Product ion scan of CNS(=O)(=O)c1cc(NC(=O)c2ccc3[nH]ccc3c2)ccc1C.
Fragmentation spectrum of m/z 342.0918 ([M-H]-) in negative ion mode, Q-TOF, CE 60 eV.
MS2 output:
63.964, 7 O2S-
64.971, 2 HO2S-
93.998, 18 CH4NO2S-
104.050, 3 C7H6N-
105.059, 7 C7H7N-
115.043, 30 C8H5N-
116.051, 100 C8H6N-
Ion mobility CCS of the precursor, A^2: 178.9
